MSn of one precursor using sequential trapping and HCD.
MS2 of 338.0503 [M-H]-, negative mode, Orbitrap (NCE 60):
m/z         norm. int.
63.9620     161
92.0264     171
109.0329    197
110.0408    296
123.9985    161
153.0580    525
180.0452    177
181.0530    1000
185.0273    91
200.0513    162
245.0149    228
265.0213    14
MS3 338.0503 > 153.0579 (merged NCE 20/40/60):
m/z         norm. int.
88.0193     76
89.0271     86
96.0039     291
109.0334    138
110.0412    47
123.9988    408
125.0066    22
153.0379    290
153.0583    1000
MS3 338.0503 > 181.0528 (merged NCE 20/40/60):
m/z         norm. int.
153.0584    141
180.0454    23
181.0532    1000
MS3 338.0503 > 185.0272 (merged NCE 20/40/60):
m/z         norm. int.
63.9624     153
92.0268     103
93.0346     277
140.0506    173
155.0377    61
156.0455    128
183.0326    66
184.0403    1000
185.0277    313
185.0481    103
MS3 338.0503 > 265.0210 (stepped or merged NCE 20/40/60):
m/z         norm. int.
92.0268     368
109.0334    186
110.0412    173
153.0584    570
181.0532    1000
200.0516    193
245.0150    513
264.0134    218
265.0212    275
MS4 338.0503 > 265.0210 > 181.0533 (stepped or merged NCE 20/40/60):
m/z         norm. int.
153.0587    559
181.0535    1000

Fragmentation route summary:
C15H13FNO5S- -(C7H4FNO2)-> C8H9O3S-
C15H13FNO5S- -(C3H5O2)-> C12H8FNO3S-
FORMULA: C15H14FNO5S
SMILES: CCOc1cccc(S(=O)(=O)Nc2ccc(C(=O)O)cc2F)c1
